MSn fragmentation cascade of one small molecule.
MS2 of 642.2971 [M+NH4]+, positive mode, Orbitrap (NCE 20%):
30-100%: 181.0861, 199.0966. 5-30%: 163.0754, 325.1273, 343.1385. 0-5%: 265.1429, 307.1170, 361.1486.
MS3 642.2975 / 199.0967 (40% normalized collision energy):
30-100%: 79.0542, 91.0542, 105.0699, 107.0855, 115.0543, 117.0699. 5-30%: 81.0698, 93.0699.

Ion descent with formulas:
C27H48NO16+, minus C17H33NO12 gives C10H15O4+
Formula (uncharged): C27H44O16. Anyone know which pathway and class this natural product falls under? Terpenoids / Monoterpenoids / Iridoids monoterpenoids. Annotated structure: OC1C(COC2OC(CO)C(O)C(O)C2O)OC(OCC2=COC(OC(=O)CC(C)C)C3C2CC(O)C3CO)C(O)C1O. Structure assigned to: Kanokoside D. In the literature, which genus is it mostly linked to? Valeriana.
